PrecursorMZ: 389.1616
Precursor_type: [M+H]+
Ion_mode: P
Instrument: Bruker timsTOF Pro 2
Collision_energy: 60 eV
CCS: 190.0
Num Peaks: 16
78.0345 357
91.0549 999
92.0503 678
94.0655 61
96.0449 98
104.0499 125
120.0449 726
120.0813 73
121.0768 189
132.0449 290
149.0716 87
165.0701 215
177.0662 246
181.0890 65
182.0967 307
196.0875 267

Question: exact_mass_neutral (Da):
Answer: 388.1535
Question: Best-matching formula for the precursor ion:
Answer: C22H21N4O3+
Question: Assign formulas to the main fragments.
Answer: 120.0449 C7H6NO+; 92.0503 C6H6N+; 91.0549 C7H7+
Question: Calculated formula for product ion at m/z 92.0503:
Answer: C6H6N+
Question: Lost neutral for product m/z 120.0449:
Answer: C15H15N3O2
Question: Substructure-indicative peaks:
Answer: 91.0549 = benzyl/tropylium
Question: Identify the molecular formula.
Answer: C22H20N4O3
Question: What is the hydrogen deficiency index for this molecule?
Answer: 15
Question: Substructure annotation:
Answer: amide; benzene ring; pyridine
Question: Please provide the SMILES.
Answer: O=C(Cc1ccccc1)NCC(=O)Nc1cccc(C(=O)Nc2ccccn2)c1
